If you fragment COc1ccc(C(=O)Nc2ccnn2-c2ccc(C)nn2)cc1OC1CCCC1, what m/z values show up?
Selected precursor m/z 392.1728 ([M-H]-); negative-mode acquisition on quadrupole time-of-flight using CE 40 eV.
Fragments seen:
strong (>30%): 308.0794 322.0954
medium (5-30%): 322.1075 200.0572 322.1198
weak (<5%): 392.1684 268.1115 252.0893 238.0792 309.0918
